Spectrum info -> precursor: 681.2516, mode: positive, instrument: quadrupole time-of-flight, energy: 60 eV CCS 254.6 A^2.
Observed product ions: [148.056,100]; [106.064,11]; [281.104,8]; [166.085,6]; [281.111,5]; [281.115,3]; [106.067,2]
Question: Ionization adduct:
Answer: [2M+H]+
Question: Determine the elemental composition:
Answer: C19H17FN2O3
Question: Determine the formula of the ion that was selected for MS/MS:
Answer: C38H35F2N4O6+
Question: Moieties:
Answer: carboxylic acid; amide; benzene ring; indole; aryl fluoride
Question: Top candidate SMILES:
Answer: O=C(O)CCc1ccc(NC(=O)Cc2c[nH]c3ccc(F)cc23)cc1
Question: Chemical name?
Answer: 3-{4-[2-(5-fluoro-1H-indol-3-yl)acetamido]phenyl}propanoic acid
